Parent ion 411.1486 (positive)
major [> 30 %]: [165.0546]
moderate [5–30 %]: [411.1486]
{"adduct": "[M+H]+", "formula": "C21H22N4O3S", "fragments": "165.0546 C9H9O3+", "smiles": "COc1cccc(C(=O)N2CCN(c3ccc(-c4cccs4)nn3)CC2)c1OC", "instrument": "Orbitrap ID-X", "collision_energy": "30% (normalized)"}
